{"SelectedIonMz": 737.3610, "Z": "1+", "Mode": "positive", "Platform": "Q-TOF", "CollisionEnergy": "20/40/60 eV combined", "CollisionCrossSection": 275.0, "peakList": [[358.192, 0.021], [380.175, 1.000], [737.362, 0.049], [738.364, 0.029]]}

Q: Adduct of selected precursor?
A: [2M+Na]+
Q: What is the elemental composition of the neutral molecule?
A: C20H24FN3O2
Q: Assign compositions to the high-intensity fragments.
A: 380.175 C20H24FN3NaO2+
